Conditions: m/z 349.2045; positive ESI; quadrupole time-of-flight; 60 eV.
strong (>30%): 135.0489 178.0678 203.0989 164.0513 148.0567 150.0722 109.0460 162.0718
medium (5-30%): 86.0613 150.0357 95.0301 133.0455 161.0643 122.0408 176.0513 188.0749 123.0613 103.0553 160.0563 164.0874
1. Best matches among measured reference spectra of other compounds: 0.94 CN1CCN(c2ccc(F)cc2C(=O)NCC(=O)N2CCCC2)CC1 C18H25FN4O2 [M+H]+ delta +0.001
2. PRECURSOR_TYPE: [M+H]+
3. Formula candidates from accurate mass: C17H32O5S (+0.5 ppm), C10H24N10O4 (-2.8 ppm), C18H25FN4O2 (+3.1 ppm); 31 CHNOPSFCl formulas within 10 ppm
4. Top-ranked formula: C18H25FN4O2
5. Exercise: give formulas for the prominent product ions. 203.0989 C12H12FN2+, 178.0678 C10H9FNO+, 135.0489 C8H6FN+
6. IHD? 8
7. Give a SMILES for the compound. CCN1CCC(NC(=O)c2cc(F)ccc2N2CCN(C)CC2)C1=O
8. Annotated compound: N-(1-ethyl-2-oxopyrrolidin-3-yl)-5-fluoro-2-(4-methylpiperazin-1-yl)benzamide
